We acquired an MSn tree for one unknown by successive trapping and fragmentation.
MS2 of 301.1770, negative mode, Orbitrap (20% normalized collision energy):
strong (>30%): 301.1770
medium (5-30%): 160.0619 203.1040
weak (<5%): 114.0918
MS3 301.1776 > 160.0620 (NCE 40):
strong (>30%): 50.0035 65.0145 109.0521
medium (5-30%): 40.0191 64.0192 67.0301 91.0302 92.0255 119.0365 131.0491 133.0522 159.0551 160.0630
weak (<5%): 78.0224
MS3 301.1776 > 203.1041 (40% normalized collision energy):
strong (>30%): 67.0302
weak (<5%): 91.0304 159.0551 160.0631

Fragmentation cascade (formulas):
C15H21N6O- -(C8H15NO)-> C7H6N5-
C15H21N6O- -(C6H10O)-> C9H11N6-
ADDUCT: [M-H]-
FORMULA: C15H22N6O
SMILES: CCC(CC)C(=O)NCCNc1ccc(-n2cccn2)nn1
